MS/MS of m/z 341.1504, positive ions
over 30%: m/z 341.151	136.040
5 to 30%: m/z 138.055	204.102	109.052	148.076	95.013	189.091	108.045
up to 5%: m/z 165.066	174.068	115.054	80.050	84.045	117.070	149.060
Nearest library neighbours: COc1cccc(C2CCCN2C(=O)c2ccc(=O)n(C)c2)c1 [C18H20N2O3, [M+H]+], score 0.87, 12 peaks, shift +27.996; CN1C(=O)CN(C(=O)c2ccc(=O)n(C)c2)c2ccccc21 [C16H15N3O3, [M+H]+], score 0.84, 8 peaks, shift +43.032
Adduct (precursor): [M+H]+
How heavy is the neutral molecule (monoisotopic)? 340.1423
Determine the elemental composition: C19H20N2O4
RDBE: 11
Best-matching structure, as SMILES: Cn1cc(C(=O)N2CCCC2c2cccc3c2OCCO3)ccc1=O
MS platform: Bruker timsTOF Pro 2
CE: stepped 20/40/60 eV
Collision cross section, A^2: 177.3
